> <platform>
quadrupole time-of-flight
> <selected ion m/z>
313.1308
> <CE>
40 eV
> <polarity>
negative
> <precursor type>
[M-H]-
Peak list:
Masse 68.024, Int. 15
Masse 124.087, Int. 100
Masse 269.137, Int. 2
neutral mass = 314.1379
formula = C16H18N4O3
groups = carboxylic acid; amide; benzene ring
smiles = CC(C)(C)n1cnc(C(=O)N2CC(C(=O)O)c3ccccc32)n1
